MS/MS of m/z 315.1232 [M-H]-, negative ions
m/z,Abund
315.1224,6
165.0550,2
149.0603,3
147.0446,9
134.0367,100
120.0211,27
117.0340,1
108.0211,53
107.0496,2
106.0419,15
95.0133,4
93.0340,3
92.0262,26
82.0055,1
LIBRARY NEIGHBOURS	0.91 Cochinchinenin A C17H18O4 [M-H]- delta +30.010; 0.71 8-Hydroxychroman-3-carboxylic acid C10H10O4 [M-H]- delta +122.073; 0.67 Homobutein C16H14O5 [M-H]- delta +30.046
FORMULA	C18H20O5
PRECURSOR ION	C18H19O5-
CLASS	Linear 1,3-diarylpropanoids / Chalcones and dihydrochalcones
NP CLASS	Shikimates and Phenylpropanoids > Flavonoids
GROUPS	ketone; phenol; methoxy; benzene ring
NAME	Loureirin B
SMILES	COc1cc(OC)c(CCC(=O)c2ccc(O)cc2)c(OC)c1
REPORTED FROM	Garcinia dulcis
INSTRUMENT	Orbitrap ID-X
COLLISION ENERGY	NCE 45%
